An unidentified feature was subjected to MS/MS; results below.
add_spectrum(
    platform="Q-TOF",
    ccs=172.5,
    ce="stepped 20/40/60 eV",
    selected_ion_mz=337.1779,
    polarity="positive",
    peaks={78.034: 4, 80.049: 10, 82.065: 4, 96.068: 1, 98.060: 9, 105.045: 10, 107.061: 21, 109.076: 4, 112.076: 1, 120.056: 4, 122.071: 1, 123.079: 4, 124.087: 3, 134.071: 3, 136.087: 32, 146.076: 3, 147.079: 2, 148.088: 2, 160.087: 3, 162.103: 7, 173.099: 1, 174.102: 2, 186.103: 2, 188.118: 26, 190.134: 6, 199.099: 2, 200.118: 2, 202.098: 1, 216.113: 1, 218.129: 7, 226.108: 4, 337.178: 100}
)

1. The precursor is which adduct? [M+H]+
2. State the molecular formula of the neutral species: C18H20N6O
3. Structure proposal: Cc1cnc(C)c(N2CCC(c3nc(-c4ccccn4)no3)CC2)n1
